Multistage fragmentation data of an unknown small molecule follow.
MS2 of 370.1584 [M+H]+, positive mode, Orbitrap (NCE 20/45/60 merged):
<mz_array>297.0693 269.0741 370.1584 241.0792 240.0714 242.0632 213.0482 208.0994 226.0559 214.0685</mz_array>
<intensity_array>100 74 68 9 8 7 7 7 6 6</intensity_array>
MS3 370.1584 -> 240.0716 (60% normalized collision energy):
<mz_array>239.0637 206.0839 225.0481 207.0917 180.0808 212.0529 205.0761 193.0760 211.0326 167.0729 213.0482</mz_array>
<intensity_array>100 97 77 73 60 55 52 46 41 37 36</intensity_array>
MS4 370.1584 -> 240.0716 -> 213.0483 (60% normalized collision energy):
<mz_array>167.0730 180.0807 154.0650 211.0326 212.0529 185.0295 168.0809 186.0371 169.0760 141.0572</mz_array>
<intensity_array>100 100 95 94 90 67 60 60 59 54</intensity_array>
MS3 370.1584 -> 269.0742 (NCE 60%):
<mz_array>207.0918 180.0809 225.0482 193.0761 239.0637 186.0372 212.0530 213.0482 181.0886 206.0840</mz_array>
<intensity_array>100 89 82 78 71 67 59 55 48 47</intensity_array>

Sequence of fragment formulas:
C20H24N3O2S+ -(C6H12NO2)-> C14H12N2S+ -(C2H3)-> C12H9N2S+
C20H24N3O2S+ -(C5H11NO)-> C15H13N2OS+
1. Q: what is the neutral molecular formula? C20H23N3O2S
2. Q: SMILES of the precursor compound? CCN(CC)C(=O)c1sc2nc(-c3ccco3)c3c(c2c1N)CCCC3
